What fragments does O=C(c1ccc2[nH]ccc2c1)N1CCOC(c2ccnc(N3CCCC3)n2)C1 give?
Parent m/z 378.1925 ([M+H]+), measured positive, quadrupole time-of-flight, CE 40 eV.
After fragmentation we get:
Peak m/z           Relative intensity
-------------------------------------
192.1138           0.326
187.0872           0.516
150.0668           0.061
144.0451           1.000
116.0500           0.125
Collision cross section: 194.8
